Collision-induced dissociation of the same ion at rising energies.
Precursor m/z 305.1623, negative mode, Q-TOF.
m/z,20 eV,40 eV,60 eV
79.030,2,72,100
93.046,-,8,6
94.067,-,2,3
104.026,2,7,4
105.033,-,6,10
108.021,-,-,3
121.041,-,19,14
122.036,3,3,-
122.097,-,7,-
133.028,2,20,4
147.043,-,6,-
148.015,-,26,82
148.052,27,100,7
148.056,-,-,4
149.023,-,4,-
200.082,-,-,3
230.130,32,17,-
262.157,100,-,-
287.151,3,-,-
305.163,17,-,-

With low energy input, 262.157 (C14H20N3O2-) is the prominent product ion; with high energy input, 79.030 (C4H3N2-) is.
Adduct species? [M-H]-. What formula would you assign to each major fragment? 262.157 C14H20N3O2-; 230.130 C13H16N3O-; 148.052 C7H6N3O-; 148.015 C6H2N3O2-; 79.030 C4H3N2-. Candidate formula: C15H22N4O3. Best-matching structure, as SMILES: CCC1(CC)C(NC(=O)c2nccnc2C(N)=O)CC1OC. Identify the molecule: N2-(2,2-diethyl-3-methoxycyclobutyl)pyrazine-2,3-dicarboxamide.
